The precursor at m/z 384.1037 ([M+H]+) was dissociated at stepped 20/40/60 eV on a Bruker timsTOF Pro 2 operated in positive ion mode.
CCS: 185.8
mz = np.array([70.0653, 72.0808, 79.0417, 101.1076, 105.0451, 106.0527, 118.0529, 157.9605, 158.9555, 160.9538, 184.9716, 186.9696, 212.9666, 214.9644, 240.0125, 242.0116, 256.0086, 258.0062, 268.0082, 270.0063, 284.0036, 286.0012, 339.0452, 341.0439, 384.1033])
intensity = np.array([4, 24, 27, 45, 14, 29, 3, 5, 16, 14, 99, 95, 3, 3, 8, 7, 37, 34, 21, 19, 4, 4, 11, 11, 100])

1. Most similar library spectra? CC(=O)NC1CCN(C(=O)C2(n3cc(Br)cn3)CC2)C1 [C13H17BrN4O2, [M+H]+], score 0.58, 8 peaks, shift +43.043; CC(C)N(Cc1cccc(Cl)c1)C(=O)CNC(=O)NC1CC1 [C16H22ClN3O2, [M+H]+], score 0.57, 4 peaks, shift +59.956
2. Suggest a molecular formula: C15H22BrN5O2
3. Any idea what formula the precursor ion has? C15H23BrN5O2+
4. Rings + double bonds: 7
5. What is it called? 1-[1-(4-bromo-1H-pyrazol-1-yl)cyclopropanecarbonyl]-3-[2-(dimethylamino)ethyl]-5-methylimidazolidin-4-one
6. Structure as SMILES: CC1C(=O)N(CCN(C)C)CN1C(=O)C1(n2cc(Br)cn2)CC1
